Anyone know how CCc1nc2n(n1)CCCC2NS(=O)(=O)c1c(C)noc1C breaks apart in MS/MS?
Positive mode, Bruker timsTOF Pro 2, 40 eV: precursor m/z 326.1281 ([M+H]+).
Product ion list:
mz,intensity,formula
68.0500,17,C4H6N+
83.0607,13,
95.0607,3,C5H7N2+
117.9960,3,C3H4NO2S+
122.0971,3,
150.1032,100,C8H12N3+
